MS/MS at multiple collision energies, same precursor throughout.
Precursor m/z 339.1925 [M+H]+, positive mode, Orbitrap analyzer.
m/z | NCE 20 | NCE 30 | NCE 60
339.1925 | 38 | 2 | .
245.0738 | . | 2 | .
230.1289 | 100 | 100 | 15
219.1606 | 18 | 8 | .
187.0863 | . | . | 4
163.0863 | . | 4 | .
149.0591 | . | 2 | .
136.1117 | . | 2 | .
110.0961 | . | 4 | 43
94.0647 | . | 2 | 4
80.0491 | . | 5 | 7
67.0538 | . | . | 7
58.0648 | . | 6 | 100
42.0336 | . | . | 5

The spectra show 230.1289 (C13H16N3O+) as the strongest signal at low energy, with 58.0648 (C3H8N+) taking its place at high energy.
- Which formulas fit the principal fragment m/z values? 230.1289 C13H16N3O+; 219.1606 C12H19N4+; 110.0961 C7H12N+; 58.0648 C3H8N+
- Elemental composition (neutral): C18H22N6O
- Assigned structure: c1(CN2CCCC(COc3cc(C#N)ccn3)C2)nnc2n1CCC2
